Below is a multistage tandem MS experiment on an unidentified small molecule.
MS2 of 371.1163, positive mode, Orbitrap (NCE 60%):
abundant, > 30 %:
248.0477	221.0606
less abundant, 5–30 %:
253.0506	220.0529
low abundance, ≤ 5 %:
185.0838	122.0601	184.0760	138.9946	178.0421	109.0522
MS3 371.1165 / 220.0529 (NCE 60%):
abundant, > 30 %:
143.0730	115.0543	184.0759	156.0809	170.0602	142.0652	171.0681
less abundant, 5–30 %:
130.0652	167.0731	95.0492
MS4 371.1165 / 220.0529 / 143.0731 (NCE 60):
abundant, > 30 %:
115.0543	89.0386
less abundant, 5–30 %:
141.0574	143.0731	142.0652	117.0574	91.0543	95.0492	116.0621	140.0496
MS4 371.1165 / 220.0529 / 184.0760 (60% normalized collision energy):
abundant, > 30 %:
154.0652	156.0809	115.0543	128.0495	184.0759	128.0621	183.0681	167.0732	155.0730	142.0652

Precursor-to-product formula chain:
C20H20ClN2O3+, minus C8H9NO2 gives C12H11ClNO+, minus C2H2ClO gives C10H9N+
C20H20ClN2O3+, minus C8H9NO2 gives C12H11ClNO+, minus ClH gives C12H10NO+
Q: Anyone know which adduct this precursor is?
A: [M+H]+
Q: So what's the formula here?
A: C20H19ClN2O3
Q: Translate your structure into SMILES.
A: COc1ccc(NC(=O)c2ccc(NC3=C(C)C(=O)CC3)c(Cl)c2)cc1
